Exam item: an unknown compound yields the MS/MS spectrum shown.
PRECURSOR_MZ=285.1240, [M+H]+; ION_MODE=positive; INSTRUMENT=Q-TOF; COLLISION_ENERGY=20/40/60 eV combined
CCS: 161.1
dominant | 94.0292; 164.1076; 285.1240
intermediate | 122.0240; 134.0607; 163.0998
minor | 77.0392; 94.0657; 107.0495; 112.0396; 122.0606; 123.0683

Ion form [M+H]+; neutral M computed as 285.1240 - 1.0073 = 284.1167.
Within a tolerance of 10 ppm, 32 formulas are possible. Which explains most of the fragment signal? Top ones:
C13H17FN2O4 -1.8 ppm, 100%
C16H16N2O3 +2.2 ppm, 100%
C10H17N6O2P +5.9 ppm, 100%
C9H13FN8O2 +7.7 ppm, 100%
Tie-break: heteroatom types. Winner C16H16N2O3 (+2.2 ppm, RDBE 10); runner-up C13H17FN2O4 needs more element kinds.
Peak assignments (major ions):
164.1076 C10H14NO+, loss of C6H3NO2
163.0998 C10H13NO+, loss of C6H4NO2
134.0607 C8H8NO+, loss of C8H9NO2
122.0606 C7H8NO+, loss of C9H9NO2
122.0240 C6H4NO2+, loss of C10H13NO
94.0657 C6H8N+, loss of C10H9NO3
94.0292 C5H4NO+, loss of C11H13NO2
Product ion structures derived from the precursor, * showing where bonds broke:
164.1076 *N1CC(C)Oc2cc(C)ccc21
163.0998 *N1CC(C)Oc2cc(C)ccc21
122.0240 *C(=O)c1ncccc1O
94.0292 *c1ncccc1O
Hence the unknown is Cc1ccc2c(c1)OC(C)CN2C(=O)c1ncccc1O, corresponding to C16H16N2O3.
